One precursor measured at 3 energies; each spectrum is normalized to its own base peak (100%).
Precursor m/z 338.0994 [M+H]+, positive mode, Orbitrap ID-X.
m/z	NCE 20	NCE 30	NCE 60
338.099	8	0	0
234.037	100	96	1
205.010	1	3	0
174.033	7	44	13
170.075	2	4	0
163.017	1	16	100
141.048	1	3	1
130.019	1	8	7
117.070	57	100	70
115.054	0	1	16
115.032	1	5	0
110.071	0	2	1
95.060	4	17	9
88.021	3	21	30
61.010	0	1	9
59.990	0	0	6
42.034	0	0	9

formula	C15H19N3O2S2
smiles	Cn1cnc(S(=O)(=O)N2CCSC(c3ccccc3)CC2)c1
